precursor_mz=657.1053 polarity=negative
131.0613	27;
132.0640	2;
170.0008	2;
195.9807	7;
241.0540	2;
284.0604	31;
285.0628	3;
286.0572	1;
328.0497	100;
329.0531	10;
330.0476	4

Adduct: [2M-H]-
Formula: C16H12ClN3O3
Fragments: 328.0497 C16H11ClN3O3-; 284.0604 C15H11ClN3O-; 195.9807 C8H3ClNO3-; 131.0613 C8H7N2-
Smiles: O=C(Cc1n[nH]c2ccccc12)Nc1cc(Cl)cc(C(=O)O)c1
Name: 3-chloro-5-[2-(1H-indazol-3-yl)acetamido]benzoic acid
Instrument: Bruker timsTOF Pro 2
Collision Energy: 40 eV
Ccs: 256.7
